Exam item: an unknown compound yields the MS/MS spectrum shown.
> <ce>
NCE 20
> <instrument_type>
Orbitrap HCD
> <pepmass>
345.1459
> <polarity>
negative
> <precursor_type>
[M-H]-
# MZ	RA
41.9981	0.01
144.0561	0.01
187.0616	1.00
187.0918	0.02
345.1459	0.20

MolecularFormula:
C19H18N6O
Structure, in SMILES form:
Cn1c(CCNC(=O)c2cc(-c3ccccn3)n[nH]2)nc2ccccc21
